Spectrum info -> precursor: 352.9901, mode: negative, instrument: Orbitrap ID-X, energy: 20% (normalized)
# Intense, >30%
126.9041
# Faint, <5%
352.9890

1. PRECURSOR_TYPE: [M-H]-
2. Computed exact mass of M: 353.9978
3. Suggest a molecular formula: C12H11IN4O
4. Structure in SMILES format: Cn1nccc1C=NNC(=O)c1ccccc1I
